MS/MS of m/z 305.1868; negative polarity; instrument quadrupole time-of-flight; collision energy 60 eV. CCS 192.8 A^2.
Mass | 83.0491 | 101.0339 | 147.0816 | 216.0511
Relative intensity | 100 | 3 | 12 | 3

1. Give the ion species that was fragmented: [M-H]-
2. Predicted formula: C17H26N2O3
3. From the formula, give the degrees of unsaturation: 6
4. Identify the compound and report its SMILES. Cc1cc(CCNC(=O)N2CCCC(CO)C2)cc(C)c1O
